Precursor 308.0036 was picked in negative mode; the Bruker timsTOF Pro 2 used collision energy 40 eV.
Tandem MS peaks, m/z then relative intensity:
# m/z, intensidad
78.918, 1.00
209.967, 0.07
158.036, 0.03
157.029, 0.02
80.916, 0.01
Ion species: [M-H]-. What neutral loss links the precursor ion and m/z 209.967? C5H6O2. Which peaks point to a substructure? 78.918 = bromide. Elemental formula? C12H12BrN3O2. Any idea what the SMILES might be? O=C(Nc1ncc2[nH]ccc2c1Br)C1CCCO1.
